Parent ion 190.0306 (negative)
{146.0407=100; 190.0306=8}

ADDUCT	[M-H]-
FORMULA	C10H6FNO2
PRECURSOR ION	C10H5FNO2-
RDBE	8
INSTRUMENT	Orbitrap ID-X
COLLISION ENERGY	NCE 20%
